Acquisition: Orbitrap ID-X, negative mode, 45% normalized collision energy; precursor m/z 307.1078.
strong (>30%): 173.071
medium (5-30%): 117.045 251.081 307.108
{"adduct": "[M-H]-", "formula": "C18H16N2O3", "precursor_ion": "C18H15N2O3-", "smiles": "CCC(=O)Nc1ccc(-c2nc3c(C)cccc3c(=O)o2)cc1"}
